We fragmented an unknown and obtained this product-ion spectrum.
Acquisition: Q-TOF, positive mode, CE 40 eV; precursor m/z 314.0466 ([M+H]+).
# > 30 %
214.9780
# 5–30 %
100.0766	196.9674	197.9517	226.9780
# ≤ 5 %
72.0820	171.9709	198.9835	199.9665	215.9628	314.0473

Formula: C13H13Cl2N3O2
Smiles: CC(C)NC(=O)Cn1cnc2c(Cl)cc(Cl)cc2c1=O
